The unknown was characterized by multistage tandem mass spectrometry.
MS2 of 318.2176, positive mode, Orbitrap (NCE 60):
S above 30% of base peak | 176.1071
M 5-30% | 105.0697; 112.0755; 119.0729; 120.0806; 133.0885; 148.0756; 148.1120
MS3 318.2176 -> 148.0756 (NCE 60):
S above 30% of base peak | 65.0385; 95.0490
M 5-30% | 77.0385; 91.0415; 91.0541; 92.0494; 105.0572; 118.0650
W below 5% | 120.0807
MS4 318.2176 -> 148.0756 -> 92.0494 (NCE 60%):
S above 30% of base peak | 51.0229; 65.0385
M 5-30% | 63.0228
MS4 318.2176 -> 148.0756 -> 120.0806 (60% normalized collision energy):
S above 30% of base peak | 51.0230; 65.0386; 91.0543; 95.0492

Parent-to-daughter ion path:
C18H28N3O2+ -(C9H18N2O)-> C9H10NO+ -(C3H4O)-> C6H6N+
C18H28N3O2+ -(C9H18N2O)-> C9H10NO+ -(CO)-> C8H10N+
Adduct	[M+H]+
Formula	C18H27N3O2
Smiles	CCN(CC)c1ccc(C(=O)N2CCN3CCOCC3C2)cc1
Name	N,N-diethyl-4-{octahydropyrazino[2,1-c][1,4]oxazine-8-carbonyl}aniline
